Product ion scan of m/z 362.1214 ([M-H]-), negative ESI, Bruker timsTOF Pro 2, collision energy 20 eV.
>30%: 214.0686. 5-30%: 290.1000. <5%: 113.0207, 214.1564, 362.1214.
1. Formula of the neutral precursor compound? C19H19F2NO4
2. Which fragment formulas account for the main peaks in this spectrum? 290.1000 C16H14F2NO2-; 214.0686 C10H10F2NO2-
3. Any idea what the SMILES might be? COc1ccc(CC(=O)N(CCC(=O)O)Cc2ccc(F)c(F)c2)cc1
